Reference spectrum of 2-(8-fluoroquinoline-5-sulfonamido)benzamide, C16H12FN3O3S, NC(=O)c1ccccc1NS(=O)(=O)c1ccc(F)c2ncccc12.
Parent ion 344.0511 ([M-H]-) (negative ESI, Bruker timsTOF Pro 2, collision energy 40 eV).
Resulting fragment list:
92.0516(24.1)
117.0456(18.1) [C7H5N2-]
135.0565(15.1) [C7H7N2O-]
146.0413(26.3) [C9H5FN-]
162.0367(33.3)
210.0032(13.2) [C9H5FNO2S-]
235.0690(100.0)
237.0839(65.8)
262.0794(13.8)
301.0456(58.2) [C15H10FN2O2S-]
326.0423(39.3) [C16H9FN3O2S-]
344.0529(55.6) [C16H11FN3O3S-]
CCS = 170.9
